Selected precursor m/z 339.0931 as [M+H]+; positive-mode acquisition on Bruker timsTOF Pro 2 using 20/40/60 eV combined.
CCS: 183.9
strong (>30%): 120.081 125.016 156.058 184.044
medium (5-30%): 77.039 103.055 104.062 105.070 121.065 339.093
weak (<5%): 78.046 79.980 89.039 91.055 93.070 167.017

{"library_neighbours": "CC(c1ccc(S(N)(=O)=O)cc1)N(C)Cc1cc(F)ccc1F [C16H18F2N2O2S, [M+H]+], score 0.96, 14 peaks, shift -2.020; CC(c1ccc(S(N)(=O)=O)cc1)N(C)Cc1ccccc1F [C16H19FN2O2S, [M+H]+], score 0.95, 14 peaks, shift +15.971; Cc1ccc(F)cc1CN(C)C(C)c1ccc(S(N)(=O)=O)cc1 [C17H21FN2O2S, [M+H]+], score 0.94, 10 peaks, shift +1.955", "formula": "C16H19ClN2O2S", "precursor_ion": "C16H20ClN2O2S+", "smiles": "c1(S(N)(=O)=O)ccc(C(C)N(C)Cc2cccc(Cl)c2)cc1"}
